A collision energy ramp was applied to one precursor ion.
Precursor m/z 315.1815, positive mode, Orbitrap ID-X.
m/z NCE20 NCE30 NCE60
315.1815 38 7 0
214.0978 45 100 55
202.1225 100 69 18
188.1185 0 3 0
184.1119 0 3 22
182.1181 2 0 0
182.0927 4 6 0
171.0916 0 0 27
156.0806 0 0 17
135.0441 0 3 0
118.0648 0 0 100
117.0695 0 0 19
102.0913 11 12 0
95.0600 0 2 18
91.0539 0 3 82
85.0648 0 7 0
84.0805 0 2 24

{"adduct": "[M+H]+", "formula": "C17H22N4O2", "smiles": "Cc1nn(-c2ccccc2)c(C)c1NC(=O)NCC1CCCO1"}
